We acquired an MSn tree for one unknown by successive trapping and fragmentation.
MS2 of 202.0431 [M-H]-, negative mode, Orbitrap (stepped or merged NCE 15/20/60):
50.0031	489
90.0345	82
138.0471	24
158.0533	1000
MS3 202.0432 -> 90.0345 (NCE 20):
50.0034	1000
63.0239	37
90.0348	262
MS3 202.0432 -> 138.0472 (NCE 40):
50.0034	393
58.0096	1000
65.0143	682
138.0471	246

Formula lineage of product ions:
C7H6F2N3O2- -(CHFO2)-> C6H5FN3-
Which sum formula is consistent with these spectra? C7H7F2N3O2
What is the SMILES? O=C(O)c1nnn(C2CC2)c1C(F)F
